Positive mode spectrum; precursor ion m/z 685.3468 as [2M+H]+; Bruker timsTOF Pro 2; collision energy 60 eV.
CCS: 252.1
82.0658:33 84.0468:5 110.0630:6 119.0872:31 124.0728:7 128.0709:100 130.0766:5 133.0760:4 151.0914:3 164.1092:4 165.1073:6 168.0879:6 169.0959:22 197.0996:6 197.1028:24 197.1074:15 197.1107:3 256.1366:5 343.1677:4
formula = C18H22N4O3
fragments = 128.0709 C6H10NO2+; 119.0872 C9H11+; 82.0658 C5H8N+
smiles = n1ccn(C2CC(C(=O)O)CC2NC(=O)Cc2cccc(CC)c2)n1
